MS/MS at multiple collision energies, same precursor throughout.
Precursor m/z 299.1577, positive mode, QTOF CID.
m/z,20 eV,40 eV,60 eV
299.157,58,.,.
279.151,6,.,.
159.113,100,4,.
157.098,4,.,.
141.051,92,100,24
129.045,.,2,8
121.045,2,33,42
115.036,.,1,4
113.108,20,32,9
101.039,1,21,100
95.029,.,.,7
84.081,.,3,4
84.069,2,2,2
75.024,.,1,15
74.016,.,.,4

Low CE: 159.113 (C7H15N2O2+) most intense. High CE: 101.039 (C8H5+) most intense.
Give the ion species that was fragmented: [M+H]+. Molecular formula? C15H20F2N2O2. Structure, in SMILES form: N1(C(C)c2ccc(F)cc2F)CCN(C(C)C(=O)O)CC1.
